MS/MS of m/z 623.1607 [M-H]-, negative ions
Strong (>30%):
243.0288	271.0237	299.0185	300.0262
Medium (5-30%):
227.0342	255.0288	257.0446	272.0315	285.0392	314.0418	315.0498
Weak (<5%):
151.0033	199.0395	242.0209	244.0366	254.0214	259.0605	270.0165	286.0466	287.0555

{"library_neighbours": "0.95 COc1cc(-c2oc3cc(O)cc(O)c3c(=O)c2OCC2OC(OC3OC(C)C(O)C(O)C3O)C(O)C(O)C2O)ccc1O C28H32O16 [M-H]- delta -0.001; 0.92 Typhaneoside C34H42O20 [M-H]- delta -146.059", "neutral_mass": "624.1690", "candidate_formulas": "C22H33N4O15P (0.0 ppm), C25H32N6O9S2 (+1.2 ppm), C28H32O16 (-1.7 ppm), C34H22ClFN10 (-3.5 ppm); 520 CHNOPSFCl formulas within 5 ppm", "formula": "C28H32O16", "fragments": "300.0262 C15H8O7-, 299.0185 C15H7O7-, 271.0237 C14H7O6-", "rdbe": "13", "np_class": "Shikimates and Phenylpropanoids / Flavonoids", "smiles": "COc1cc(-c2oc3cc(O)cc(O)c3c(=O)c2OC2OC(COC3OC(C)C(O)C(O)C3O)C(O)C(O)C2O)ccc1O", "name": "Narcissoside", "reported_from": "Calendula officinalis, Ginkgo biloba, Artemisia capillaris and 44 more", "instrument": "Orbitrap ID-X", "collision_energy": "NCE 60%"}
